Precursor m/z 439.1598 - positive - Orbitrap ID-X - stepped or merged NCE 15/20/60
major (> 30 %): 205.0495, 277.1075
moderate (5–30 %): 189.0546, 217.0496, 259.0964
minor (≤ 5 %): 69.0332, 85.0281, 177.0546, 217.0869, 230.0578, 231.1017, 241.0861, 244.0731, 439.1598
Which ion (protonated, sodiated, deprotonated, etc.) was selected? [M+H]+. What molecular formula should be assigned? C21H26O10. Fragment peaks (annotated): 277.1075 C15H17O5+; 259.0964 C15H15O4+; 217.0496 C12H9O4+; 205.0495 C11H9O4+; 189.0546 C11H9O3+. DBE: 9. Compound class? 1-benzopyrans. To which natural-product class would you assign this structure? Polyketides; Chromanes; Chromones. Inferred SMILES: c12cc3c(c(O)c1c(=O)cc(C)o2)CC(C(C)(C)OC1OC(CO)C(O)C(O)C1O)O3. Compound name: Monnieriside g. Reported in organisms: Cnidium monnieri.
